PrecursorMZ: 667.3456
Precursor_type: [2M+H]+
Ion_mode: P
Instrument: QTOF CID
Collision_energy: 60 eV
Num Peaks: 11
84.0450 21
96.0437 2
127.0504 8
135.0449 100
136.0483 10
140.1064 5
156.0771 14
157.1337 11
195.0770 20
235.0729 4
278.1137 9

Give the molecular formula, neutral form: C17H23N3O4. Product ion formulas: 195.0770 C9H11N2O3+, 135.0449 C8H7O2+, 84.0450 C4H6NO+. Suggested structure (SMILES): CC(C)(C)N1CC(NC(=O)NCc2ccc3c(c2)OCO3)CC1=O. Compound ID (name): 1-[(1,3-dioxaindan-5-yl)methyl]-3-(1-tert-butyl-5-oxopyrrolidin-3-yl)urea.
